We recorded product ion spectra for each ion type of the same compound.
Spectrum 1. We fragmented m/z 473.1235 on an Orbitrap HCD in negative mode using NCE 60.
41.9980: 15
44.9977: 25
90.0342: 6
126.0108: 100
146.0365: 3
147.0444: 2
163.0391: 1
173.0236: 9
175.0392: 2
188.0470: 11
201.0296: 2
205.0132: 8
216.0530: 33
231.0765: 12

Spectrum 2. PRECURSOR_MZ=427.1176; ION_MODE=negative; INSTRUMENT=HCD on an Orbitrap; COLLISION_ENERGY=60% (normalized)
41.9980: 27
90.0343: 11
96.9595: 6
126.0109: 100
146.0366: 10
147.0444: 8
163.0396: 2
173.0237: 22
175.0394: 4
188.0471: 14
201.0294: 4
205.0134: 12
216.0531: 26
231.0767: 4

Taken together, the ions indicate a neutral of 428.1253 from 473.1235 as [M+HCOO]-, 428.1249 from 427.1176 as [M-H]-.
Formula	C21H21ClN4O4
Fragments	from the [M-H]- precursor, 231.0767 C12H11N2O3-, 146.0366 C7H4N3O-, 126.0109 C6H5ClN-, 90.0343 C6H4N-, 41.9980 CNO-
Smiles	COc1ccc(-c2ccc(=O)n(CCNC(=O)Nc3ccccc3Cl)n2)cc1OC
